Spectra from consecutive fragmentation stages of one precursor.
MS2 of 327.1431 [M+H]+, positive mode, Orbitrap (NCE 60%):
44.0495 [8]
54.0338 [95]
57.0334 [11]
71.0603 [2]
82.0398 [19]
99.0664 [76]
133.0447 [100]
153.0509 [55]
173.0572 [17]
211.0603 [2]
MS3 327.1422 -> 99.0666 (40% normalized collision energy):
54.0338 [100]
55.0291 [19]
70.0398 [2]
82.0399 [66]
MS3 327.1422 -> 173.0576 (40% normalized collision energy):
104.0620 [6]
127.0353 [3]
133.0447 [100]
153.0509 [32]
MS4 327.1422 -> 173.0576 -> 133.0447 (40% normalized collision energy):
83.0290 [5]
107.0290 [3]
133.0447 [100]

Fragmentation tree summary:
C15H18F3N4O+ -(C12H11F3O)-> C3H7N4+
C15H18F3N4O+ -(C6H10N4O)-> C9H8F3+ -(F2H2)-> C9H6F+
formula	C15H17F3N4O
smiles	CCC(=O)NCc1cn(C(C)c2ccc(C(F)(F)F)cc2)nn1
